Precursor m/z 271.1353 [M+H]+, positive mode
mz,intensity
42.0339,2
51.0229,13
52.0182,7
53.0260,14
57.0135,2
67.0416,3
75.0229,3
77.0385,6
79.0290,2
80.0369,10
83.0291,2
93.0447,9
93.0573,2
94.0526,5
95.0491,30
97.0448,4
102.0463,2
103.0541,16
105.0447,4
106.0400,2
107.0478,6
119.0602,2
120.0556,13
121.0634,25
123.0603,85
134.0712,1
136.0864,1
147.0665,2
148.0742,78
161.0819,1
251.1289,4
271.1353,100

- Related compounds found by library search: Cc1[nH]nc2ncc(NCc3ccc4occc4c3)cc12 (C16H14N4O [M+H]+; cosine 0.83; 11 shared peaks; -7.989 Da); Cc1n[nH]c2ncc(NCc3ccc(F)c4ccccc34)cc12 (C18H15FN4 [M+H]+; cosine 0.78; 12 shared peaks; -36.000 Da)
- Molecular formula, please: C15H15FN4
- Losses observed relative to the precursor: FH (hydrogen fluoride) to 251.1289
- Which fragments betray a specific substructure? 77.0385 = phenyl
- Deduced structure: Cc1ccc(F)c(CNc2cnc3n[nH]c(C)c3c2)c1
- Instrument: Orbitrap ID-X, MSn scans merged into one pseudo-MS2
- Collision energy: NCE 20/40/45/60 merged
